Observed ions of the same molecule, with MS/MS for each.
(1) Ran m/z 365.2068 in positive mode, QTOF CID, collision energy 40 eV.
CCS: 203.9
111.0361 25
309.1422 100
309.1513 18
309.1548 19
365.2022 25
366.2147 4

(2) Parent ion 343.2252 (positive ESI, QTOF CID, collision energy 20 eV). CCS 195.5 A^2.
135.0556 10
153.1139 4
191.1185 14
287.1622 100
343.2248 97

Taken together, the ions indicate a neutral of 342.2176 from 365.2068 as [M+Na]+, 342.2179 from 343.2252 as [M+H]+.
FORMULA	C18H26N6O
FRAGMENTS	from the [M+H]+ precursor, 287.1622 C14H19N6O+; 191.1185 C11H15N2O+; 153.1139 C7H13N4+; 135.0556 C7H7N2O+
SMILES	CC(C)(C)n1nc(C(=O)Nc2nnc(C3CCCC3)[nH]2)cc1C1CC1
